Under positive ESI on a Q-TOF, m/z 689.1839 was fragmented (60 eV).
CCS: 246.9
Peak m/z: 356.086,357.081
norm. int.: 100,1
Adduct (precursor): [2M+Na]+. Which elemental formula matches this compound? C16H19N3OS2. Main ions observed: 356.086 C16H19N3NaOS2+. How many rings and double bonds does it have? 9.
